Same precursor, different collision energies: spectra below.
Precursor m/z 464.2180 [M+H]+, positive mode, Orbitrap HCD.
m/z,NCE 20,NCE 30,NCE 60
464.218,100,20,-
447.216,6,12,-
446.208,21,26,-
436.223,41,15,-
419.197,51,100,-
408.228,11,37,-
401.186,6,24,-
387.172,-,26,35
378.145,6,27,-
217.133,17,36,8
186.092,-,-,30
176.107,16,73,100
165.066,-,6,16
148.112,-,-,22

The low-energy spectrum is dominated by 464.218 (C26H30N3O5+), the high-energy spectrum by 176.107 (C11H14NO+).
Q: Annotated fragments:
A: 447.216 C26H29N3O4+, 446.208 C26H28N3O4+, 436.223 C25H30N3O4+, 419.197 C25H27N2O4+, 408.228 C24H30N3O3+, 401.186 C25H25N2O3+, 387.172 C24H23N2O3+, 378.145 C21H20N3O4+
Q: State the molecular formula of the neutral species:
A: C26H29N3O5
Q: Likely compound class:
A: Organoheterocyclic compounds > Benzopyrans > 1-benzopyrans
Q: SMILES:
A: CC1(C)C=Cc2c(ccc3c2[N+]([O-])=C2C3(O)CC34NC(=O)C5(CCCN5C3=O)CC4C2(C)C)O1
Q: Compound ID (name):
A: (-)-Notoamide U
